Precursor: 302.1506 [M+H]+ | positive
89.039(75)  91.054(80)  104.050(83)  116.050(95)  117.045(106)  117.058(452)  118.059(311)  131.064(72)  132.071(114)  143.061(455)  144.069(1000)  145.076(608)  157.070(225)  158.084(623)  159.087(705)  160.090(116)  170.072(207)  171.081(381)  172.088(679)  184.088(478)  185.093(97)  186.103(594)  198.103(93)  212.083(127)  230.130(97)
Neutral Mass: 301.1426
Formula: C16H19N3O3
Fragments: 186.103 C11H12N3+, 184.088 C11H10N3+, 172.088 C10H10N3+, 170.072 C10H8N3+, 158.084 C10H10N2+, 145.076 C9H9N2+, 144.069 C9H8N2+, 143.061 C9H7N2+
Smiles: CCOC(=O)c1cnc2nc(C)ccc2c1N1CCOCC1
Instrument: Bruker timsTOF Pro 2
Collision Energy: 60 eV
Ccs: 169.0
